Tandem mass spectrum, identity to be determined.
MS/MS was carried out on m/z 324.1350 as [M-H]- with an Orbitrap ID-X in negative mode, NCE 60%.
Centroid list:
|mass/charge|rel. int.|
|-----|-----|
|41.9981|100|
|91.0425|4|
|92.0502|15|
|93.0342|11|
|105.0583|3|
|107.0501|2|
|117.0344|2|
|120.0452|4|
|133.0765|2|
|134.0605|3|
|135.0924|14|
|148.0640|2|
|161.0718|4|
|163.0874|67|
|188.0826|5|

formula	C18H19N3O3
smiles	CN(C)C(=O)c1cccc(NC(=O)NC2COc3ccccc32)c1
